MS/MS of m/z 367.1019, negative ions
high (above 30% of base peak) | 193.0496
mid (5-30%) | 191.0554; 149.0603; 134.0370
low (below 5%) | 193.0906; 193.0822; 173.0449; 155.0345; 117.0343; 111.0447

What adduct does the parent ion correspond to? [M-H]-. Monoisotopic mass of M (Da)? 368.1107. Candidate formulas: C11H24ClF3N4S2 (+2.4 ppm), C9H21ClF3N6O2P (-3.4 ppm), C17H20O9 (-4.2 ppm), C19H23ClFO2P (-4.5 ppm), C16H27Cl2O3P (+4.6 ppm); 68 CHNOPSFCl formulas within 5 ppm. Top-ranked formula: C17H20O9. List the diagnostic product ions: 191.0554 = quinate. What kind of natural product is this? Shikimates and Phenylpropanoids > Phenylpropanoids (C6-C3). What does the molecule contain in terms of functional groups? carboxylic acid, ester, phenol, alcohol, methoxy, benzene ring. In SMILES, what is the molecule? C1(O)CC(O)(C(=O)O)CC(OC(=O)C=Cc2ccc(O)c(OC)c2)C1O. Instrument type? Orbitrap ID-X. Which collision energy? 30% (normalized).
